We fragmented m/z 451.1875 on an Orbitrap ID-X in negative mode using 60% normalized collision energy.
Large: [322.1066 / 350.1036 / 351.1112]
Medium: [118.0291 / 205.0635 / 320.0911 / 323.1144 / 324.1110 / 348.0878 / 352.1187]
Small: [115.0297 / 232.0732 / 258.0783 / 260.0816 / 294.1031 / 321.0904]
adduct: [M-H]-
formula: C26H24N6O2
smiles: CC(C)NC(=O)COc1cccc(-c2nc(Nc3ccc4[nH]ncc4c3)c3ccccc3n2)c1
